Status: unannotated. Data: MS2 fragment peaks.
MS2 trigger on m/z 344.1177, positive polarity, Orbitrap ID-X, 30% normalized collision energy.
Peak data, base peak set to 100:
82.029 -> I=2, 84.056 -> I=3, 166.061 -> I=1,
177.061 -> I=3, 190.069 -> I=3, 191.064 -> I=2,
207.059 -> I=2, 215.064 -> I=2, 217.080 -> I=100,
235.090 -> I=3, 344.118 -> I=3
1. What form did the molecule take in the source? [M+H]+
2. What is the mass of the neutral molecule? 343.1103
3. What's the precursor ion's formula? C16H18N5O2S+
4. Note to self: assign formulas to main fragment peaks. 217.080 C12H13N2S+
5. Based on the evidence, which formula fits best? C16H17N5O2S
6. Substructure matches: ester, benzene ring, thiazole
7. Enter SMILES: O=C(OC1CN(c2nc3c(C)ccc(C)c3s2)C1)c1cn(C)nn1
